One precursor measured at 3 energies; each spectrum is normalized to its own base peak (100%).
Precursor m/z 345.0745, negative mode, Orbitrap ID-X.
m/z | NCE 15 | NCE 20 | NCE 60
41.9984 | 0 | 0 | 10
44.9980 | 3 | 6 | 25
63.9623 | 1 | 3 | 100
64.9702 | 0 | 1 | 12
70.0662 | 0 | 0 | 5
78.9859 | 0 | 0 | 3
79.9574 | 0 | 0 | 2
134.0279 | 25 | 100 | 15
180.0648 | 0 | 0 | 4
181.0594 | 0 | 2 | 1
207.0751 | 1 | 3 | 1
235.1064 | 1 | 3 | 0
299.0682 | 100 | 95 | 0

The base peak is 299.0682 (C10H14F3N2O3S-) when the collision energy is low and 63.9623 (O2S-) when it is high.
Adduct: [M+HCOO]-
Formula: C10H15F3N2O3S
Smiles: O=C(NCC1(C(F)(F)F)CC1)N1CCS(=O)(=O)CC1
